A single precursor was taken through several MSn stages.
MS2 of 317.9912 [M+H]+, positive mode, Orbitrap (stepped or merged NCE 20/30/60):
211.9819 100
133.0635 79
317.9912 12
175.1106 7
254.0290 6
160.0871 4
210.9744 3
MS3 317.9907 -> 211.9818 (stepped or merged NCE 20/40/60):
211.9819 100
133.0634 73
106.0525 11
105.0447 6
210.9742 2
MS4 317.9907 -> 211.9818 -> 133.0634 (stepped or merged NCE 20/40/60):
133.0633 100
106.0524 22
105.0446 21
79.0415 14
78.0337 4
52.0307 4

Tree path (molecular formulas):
C10H13BrN3O2S+ -(C3H6O2S)-> C7H7BrN3+ -(Br)-> C7H7N3+
Give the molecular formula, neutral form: C10H12BrN3O2S
Structure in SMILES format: CC(C)S(=O)(=O)n1c(N)nc2ccc(Br)cc21
